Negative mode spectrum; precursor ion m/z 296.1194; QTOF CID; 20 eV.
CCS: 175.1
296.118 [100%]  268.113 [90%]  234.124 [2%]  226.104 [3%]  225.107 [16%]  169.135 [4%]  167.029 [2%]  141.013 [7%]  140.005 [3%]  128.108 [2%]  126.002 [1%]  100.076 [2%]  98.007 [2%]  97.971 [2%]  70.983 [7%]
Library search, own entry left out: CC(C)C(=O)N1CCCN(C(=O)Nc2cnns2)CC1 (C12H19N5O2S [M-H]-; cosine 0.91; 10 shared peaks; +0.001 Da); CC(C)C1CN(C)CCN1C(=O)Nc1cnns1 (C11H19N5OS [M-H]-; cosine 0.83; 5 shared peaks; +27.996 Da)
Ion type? [M-H]-
Monoisotopic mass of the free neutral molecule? 297.1259
Deduce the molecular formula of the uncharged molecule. C12H19N5O2S
Parent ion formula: C12H18N5O2S-
Identify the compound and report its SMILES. c1(NC(=O)N2CCN(C(=O)C(C)(C)C)CC2)cnns1
